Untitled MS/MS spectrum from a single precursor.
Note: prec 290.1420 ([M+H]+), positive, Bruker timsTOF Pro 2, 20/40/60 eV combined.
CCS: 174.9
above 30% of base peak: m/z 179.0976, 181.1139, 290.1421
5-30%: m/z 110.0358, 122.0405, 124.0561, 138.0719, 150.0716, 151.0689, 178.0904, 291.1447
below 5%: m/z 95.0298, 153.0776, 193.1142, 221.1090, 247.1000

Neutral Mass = 289.1339
Precursor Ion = C14H17FN5O+
Fragments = 181.1139 C10H14FN2+, 179.0976 C10H12FN2+, 178.0904 C10H11FN2+, 150.0716 C9H9FN+, 138.0719 C8H9FN+, 124.0561 C7H7FN+, 122.0405 C7H5FN+, 110.0358 C4H4N3O+
Formula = C14H16FN5O
Rdbe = 9
Groups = amide; aniline nitrogen; benzene ring; piperazine; aryl fluoride
Smiles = O=C(Cn1cncn1)N1CCN(c2ccccc2F)CC1
